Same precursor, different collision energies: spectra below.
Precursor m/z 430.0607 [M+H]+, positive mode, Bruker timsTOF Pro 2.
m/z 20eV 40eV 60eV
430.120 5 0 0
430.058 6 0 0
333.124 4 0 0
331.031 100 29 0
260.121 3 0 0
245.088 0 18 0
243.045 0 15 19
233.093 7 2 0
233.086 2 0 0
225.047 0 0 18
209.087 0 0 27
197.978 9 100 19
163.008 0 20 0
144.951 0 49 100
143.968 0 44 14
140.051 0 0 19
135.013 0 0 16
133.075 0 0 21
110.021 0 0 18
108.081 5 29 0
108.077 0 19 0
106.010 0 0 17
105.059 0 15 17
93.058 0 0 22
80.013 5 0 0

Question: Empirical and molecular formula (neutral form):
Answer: C18H15ClF3N3O2S
Question: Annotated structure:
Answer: Cc1ccc(C(=O)NCC(F)(F)F)cc1NCc1cnoc1-c1ccc(Cl)s1
